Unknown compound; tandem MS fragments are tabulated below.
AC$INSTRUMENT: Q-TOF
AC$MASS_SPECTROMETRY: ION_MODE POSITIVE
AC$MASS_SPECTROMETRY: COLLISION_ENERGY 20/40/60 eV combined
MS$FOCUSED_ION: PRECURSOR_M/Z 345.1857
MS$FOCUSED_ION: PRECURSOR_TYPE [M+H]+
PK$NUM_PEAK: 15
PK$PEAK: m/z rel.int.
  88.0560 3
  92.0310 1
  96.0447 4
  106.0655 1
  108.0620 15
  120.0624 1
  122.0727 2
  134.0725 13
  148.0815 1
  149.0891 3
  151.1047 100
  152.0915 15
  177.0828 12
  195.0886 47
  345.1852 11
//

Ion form [M+H]+; neutral M computed as 345.1857 - 1.0073 = 344.1784.
Within 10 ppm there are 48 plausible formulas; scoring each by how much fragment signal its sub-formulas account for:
C12H27F2N4O3P -1.3 ppm, 93%
C14H22F2N6O2 +3.5 ppm, 100%
C9H23ClF2N10 +6.0 ppm, 91%
C11H29ClN6O2S +6.7 ppm, 90%
best_formula=C14H22F2N6O2 ppm_error=+3.5 rdbe=6
Annotated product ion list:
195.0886 C8H11N4O2+, loss of C6H12F2N2
152.0915 C6H10N5+, loss of C8H13F2NO2
151.1047 C6H13F2N2+, loss of C8H10N4O2
108.0620 C4H8F2N+, loss of C10H15N5O2
96.0447 C5H6NO+, loss of C9H17F2N5O
88.0560 C4H7FN+, loss of C10H16FN5O2
Answer: C14H22F2N6O2, O=C(NCc1nnc(C2CCCO2)[nH]1)N1CCN(CC(F)F)CC1
